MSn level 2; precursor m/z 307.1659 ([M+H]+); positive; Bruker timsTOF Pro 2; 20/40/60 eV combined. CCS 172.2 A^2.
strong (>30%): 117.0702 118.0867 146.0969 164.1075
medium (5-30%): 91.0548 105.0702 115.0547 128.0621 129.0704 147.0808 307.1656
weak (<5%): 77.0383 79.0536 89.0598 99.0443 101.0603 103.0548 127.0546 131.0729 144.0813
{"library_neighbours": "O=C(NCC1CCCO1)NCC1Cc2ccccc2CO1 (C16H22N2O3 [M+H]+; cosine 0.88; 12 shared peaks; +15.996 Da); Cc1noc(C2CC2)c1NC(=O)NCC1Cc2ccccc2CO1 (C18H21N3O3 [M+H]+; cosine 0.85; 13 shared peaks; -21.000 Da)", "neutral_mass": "306.1580", "formula": "C16H22N2O4", "smiles": "O=C(NCC1COCCO1)NCC1Cc2ccccc2CO1"}
